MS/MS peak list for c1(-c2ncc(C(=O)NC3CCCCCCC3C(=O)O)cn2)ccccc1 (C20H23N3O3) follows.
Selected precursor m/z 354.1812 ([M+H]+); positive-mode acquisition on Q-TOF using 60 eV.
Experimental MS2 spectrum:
m/e	abundance
155.0613	100
104.0502	97
183.0559	90
156.0684	67
128.0504	54
200.0825	53
157.0765	48
226.0612	26
Collision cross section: 194.5
